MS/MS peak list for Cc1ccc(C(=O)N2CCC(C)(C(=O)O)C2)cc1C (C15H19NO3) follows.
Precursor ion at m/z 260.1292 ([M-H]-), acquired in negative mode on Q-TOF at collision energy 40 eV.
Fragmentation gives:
105.0711 31 C8H9-
130.0640 9
133.0664 5 C9H9O-
148.0769 100 C9H10NO-
187.1120 8 C13H15O-
216.1377 22 C14H18NO-
230.1191 4 C14H16NO2-
CCS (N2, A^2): 170.2
